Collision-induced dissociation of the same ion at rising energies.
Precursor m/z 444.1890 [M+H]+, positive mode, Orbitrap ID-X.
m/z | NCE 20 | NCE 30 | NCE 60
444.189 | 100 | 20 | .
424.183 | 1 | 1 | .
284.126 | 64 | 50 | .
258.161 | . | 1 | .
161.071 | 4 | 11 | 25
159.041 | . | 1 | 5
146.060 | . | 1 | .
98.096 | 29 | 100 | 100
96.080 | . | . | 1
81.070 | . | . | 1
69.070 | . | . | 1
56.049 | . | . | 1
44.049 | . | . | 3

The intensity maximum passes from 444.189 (C24H25F3N3O2+) at low energy to 98.096 (C6H12N+) at high energy.
Question: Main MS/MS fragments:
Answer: 284.126 C15H17F3NO+, 161.071 C9H9N2O+, 98.096 C6H12N+
Question: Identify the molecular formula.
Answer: C24H24F3N3O2
Question: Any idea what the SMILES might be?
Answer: Cc1nc2ccccc2c(=O)n1CC1CCN(C(=O)Cc2cccc(C(F)(F)F)c2)CC1
Question: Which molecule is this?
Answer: 2-methyl-3-[(1-{2-[3-(trifluoromethyl)phenyl]acetyl}piperidin-4-yl)methyl]-3,4-dihydroquinazolin-4-one
